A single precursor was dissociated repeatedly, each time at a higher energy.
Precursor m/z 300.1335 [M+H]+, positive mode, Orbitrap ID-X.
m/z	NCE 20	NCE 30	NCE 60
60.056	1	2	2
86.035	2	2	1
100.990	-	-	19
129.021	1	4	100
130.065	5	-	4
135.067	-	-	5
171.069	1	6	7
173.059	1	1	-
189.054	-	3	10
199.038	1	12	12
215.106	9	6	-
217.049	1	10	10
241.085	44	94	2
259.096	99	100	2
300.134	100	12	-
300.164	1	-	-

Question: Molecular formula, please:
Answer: C11H18ClN7O
Question: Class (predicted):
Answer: Pyrazines
Question: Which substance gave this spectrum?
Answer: EIPA
Question: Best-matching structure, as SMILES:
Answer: CCN(c1nc(N)c(C(=O)N=C(N)N)nc1Cl)C(C)C
